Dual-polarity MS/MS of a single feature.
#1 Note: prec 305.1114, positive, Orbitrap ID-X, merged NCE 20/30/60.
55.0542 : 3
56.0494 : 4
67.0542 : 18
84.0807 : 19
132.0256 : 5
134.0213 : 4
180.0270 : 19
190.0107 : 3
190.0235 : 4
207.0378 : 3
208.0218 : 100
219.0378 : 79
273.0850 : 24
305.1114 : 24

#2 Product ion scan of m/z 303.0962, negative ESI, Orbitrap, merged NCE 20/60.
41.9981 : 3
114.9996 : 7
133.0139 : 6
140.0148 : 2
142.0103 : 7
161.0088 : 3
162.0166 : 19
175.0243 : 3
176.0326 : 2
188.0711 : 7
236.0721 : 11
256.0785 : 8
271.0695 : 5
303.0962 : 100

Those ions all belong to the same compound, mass 304.1041 from 305.1114 as [M+H]+, 304.1035 from 303.0962 as [M-H]-.
{"formula": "C13H15F3N2O3", "fragments": "from the [M+H]+ precursor, 273.0850 C12H12F3N2O2+, 219.0378 C8H6F3N2O2+, 84.0807 C5H10N+, 67.0542 C5H7+, 56.0494 C3H6N+", "smiles": "C1CC(OC)CCN1C(=O)c1cc(C(F)(F)F)c[nH]c1=O"}
